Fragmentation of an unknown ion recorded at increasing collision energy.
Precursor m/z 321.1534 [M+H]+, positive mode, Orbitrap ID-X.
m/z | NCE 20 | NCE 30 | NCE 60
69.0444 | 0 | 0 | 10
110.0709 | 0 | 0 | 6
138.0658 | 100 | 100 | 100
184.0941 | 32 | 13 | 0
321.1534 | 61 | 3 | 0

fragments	184.0941 C7H13F3NO+, 138.0658 C6H8N3O+, 69.0444 C3H5N2+
formula	C13H19F3N4O2
name	N-(1,3-dimethyl-1H-pyrazol-5-yl)-4-hydroxy-4-(trifluoromethyl)azepane-1-carboxamide
smiles	Cc1cc(NC(=O)N2CCCC(O)(C(F)(F)F)CC2)n(C)n1
